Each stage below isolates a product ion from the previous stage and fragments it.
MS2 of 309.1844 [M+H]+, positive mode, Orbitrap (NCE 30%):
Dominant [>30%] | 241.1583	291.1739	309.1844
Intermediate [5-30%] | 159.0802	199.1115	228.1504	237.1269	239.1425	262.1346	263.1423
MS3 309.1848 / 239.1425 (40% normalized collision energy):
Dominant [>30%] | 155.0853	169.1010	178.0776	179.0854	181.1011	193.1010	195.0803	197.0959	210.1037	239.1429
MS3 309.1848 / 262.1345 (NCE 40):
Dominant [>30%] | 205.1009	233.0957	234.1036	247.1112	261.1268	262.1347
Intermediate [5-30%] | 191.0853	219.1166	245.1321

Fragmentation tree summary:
C21H25O2+, minus C4H6O gives C17H19O+
C21H25O2+, minus C2H7O gives C19H18O+
formula	C21H24O2
class	Steroids and steroid derivatives / Estrane steroids
smiles	C#CC1(O)CCC2C3CCC4=CC(=O)CCC4=C3C=CC21CC
name	Gestrinone
